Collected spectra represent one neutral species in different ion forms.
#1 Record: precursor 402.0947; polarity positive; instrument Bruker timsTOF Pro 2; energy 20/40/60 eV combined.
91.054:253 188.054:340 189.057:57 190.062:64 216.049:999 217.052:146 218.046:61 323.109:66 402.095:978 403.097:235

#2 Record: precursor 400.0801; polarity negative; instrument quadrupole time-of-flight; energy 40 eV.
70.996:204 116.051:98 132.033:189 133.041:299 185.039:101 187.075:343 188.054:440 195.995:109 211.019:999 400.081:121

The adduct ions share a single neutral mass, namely 401.0874 from 402.0947 as [M+H]+, 401.0874 from 400.0801 as [M-H]-.
formula: C19H19N3O3S2
fragments: from the [M-H]- precursor, 195.995 C7H4N2O3S-, 185.039 C7H9N2O2S-, 133.041 C7H5N2O-, 132.033 C7H4N2O-
smiles: Cc1nc(Cc2ccccc2)sc1C(=O)Nc1cccc(NS(C)(=O)=O)c1
